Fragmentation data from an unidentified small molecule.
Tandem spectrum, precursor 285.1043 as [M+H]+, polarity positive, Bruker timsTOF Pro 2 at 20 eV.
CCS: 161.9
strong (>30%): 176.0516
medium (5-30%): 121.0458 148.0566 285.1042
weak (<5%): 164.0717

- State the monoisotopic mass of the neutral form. 284.0961
- Write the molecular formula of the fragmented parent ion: C16H14FN2O2+
- Main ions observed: 176.0516 C10H7FNO+; 148.0566 C9H7FN+
- Peak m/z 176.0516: C10H7FNO+
- Which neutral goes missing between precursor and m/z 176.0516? C6H7NO
- Assigned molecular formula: C16H13FN2O2
- Degrees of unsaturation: 11
- Structural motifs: benzene ring, pyridine, aryl fluoride
- Identify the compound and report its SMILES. Cc1cccn(Cc2coc(-c3ccc(F)cc3)n2)c1=O
- Which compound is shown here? 1-{[2-(4-fluorophenyl)-1,3-oxazol-4-yl]methyl}-3-methyl-1,2-dihydropyridin-2-one
